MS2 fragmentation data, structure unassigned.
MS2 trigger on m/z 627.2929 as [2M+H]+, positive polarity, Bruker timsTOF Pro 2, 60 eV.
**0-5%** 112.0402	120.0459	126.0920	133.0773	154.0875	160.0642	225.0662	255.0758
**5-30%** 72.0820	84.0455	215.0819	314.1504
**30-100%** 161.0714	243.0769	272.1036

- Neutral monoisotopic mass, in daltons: 313.1426
- Give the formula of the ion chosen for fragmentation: C34H39N6O6+
- Top-ranked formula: C17H19N3O3
- Hydrogen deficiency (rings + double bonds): 10
- Substructures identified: amide, lactam, benzene ring
- Suggested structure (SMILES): C1(=O)CC(C(=O)Nc2ccc(-c3cnco3)cc2)CN1C(C)C
